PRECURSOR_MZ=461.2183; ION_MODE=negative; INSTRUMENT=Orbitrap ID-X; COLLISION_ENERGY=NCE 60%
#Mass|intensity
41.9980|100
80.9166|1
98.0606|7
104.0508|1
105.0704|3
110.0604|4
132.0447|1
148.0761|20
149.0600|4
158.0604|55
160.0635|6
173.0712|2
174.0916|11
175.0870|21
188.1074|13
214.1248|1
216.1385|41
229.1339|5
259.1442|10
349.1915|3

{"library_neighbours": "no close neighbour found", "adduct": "[M-H]-", "formula": "C26H30N4O4", "fragments": "259.1442 C15H19N2O2-; 216.1385 C14H18NO-; 188.1074 C12H14NO-; 175.0870 C10H11N2O-; 174.0916 C11H12NO-; 158.0604 C10H8NO-; 148.0761 C9H10NO-; 41.9980 CNO-", "diagnostic_ions": "41.9980 = cyanate", "rdbe": "14", "groups": "amide, imide, urea, benzene ring, piperidine", "smiles": "Cc1cc(C)cc(C(=O)N2CCCC(C(=O)NCc3cccc(C4(C)NC(=O)NC4=O)c3)C2)c1"}
